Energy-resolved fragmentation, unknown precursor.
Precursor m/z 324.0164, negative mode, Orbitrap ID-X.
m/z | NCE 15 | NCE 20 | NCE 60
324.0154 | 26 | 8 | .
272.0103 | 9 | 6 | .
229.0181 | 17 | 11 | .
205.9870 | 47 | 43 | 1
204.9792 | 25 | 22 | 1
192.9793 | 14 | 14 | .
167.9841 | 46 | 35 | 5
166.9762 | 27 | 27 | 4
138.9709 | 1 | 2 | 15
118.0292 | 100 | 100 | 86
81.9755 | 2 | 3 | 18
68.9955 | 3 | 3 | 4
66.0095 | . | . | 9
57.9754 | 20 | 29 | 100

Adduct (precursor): [M-H]-. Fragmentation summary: 204.9792 C5F3N4S-, 192.9793 C4F3N4S-, 118.0292 C7H4NO-. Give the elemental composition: C12H6F3N5OS. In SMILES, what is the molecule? FC(F)(F)c1nnc2sc(Cc3noc4ccccc34)nn12.
